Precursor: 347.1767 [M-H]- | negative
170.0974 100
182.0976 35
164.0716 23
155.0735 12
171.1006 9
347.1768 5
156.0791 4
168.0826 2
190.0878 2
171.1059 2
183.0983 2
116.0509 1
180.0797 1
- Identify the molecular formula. C22H24N2O2
- Assign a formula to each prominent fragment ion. 182.0976 C13H12N-, 170.0974 C12H12N-, 164.0716 C9H10NO2-
- Which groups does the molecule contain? amide, methoxy, benzene ring, indole, piperidine
- Proposed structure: O(C)Cc1cccc(C(=O)N2CCC(c3cc4ccccc4[nH]3)CC2)c1
- Which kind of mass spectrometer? Bruker timsTOF Pro 2
- Collision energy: 40 eV
- Collision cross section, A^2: 196.4
